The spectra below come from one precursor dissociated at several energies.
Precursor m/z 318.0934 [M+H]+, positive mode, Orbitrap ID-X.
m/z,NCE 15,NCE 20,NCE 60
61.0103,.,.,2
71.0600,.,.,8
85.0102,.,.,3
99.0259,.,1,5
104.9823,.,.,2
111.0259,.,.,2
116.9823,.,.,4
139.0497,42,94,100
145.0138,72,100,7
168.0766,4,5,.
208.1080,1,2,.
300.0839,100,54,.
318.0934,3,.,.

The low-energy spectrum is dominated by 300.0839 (C12H18N3O2S2+), the high-energy spectrum by 139.0497 (C6H7N2O2+).
1. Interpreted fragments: 300.0839 C12H18N3O2S2+, 145.0138 C6H9S2+, 139.0497 C6H7N2O2+
2. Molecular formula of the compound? C12H19N3O3S2
3. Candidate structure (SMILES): COc1nn(C)cc1C(=O)NCC1(O)CSCCSC1
